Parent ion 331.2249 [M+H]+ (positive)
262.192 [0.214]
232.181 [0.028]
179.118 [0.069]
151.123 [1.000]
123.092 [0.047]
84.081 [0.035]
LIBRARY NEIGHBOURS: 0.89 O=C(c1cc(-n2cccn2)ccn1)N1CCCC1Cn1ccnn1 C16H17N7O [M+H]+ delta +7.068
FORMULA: C17H26N6O
RDBE: 8
SMILES: CCc1nn(C)c(CC)c1CC(=O)N1CCCC1Cn1ccnn1
INSTRUMENT: Bruker timsTOF Pro 2
COLLISION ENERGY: 40 eV
CCS: 173.9
